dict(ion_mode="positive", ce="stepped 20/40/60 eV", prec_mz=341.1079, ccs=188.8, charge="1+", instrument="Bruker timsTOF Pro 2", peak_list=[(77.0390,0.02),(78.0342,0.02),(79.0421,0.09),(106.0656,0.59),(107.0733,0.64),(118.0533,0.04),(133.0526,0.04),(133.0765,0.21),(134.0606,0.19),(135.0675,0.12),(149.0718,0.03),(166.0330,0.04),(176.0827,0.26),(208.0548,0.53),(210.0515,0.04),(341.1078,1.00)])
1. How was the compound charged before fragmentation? [M+H]+
2. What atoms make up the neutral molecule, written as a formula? C17H16N4O2S
3. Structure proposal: CCc1cnccc1C(=O)Nc1nc(-c2ccc(OC)cc2)ns1
